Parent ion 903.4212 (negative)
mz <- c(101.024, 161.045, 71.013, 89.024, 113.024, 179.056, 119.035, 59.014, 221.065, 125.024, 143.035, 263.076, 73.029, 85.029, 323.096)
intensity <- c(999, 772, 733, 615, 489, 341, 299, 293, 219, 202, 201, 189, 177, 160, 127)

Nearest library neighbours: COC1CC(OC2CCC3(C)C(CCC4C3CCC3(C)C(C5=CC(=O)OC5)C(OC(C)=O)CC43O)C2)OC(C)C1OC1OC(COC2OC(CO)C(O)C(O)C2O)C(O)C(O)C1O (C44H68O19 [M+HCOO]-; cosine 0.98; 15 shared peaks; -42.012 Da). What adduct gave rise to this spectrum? [M+HCOO]-. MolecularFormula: C42H66O18. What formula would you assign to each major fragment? 161.045 C6H9O5-, 113.024 C5H5O3-, 101.024 C4H5O3-, 89.024 C3H5O3-, 71.013 C3H3O2-. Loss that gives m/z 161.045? C37H58O15. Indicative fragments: 113.024 = hexuronic-acid or hexose ring fragment, 59.014 = acetate or sugar cross-ring ion. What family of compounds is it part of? Lipids and lipid-like molecules > Steroids and steroid derivatives > Steroid lactones. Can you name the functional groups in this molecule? lactone, alcohol, methoxy, glycoside, steroid-type tetracycle. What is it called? Thevetin B. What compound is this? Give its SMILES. C1CC2(C)C(CCC3C2CCC2(C)C(C4=CC(=O)OC4)CCC32O)CC1OC1OC(C)C(OC2OC(COC3OC(CO)C(O)C(O)C3O)C(O)C(O)C2O)C(OC)C1O. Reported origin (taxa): Thevetia peruviana, Thevetia neriifolia, Cerbera manghas, Nerium oleander, among others. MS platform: Orbitrap ID-X. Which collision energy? 30% (normalized).
